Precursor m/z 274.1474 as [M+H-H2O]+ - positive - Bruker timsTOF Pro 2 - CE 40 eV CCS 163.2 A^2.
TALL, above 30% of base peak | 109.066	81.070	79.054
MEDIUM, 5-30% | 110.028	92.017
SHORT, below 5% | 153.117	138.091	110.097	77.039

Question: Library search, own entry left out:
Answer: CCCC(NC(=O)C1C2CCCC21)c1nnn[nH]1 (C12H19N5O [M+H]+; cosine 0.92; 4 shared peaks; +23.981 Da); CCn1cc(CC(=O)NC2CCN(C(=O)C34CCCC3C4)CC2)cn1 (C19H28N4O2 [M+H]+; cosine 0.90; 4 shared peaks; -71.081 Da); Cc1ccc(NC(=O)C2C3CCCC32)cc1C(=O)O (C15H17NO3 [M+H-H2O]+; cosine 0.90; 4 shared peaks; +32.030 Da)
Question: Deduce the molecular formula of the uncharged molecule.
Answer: C13H25NO4S
Question: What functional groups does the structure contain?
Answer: amide; sulfone; alcohol
Question: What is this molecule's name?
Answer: 1-hydroxy-N-[2-(2-methylpropane-2-sulfonyl)ethyl]cyclohexane-1-carboxamide
Question: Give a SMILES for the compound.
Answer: CC(C)(C)S(=O)(=O)CCNC(=O)C1(O)CCCCC1
